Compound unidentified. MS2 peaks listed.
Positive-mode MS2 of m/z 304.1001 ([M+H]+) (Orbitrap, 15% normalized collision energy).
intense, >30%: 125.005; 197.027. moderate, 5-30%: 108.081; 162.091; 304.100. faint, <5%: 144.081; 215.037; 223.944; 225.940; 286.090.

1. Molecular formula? C16H17NO3S
2. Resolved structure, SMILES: Cc1ccccc1NC(=O)CCS(=O)(=O)c1ccccc1
